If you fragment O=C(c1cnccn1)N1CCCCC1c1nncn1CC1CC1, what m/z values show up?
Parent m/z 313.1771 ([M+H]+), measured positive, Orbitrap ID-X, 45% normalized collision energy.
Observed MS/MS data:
MAJOR, above 30% of base peak: 178.0976 [C9H12N3O+]
MODERATE, 5-30%: 152.0815 [C7H10N3O+], 162.1025 [C9H12N3+], 313.1783
MINOR, below 5%: 91.0540, 135.0915 [C8H11N2+], 179.0924 [C8H11N4O+]
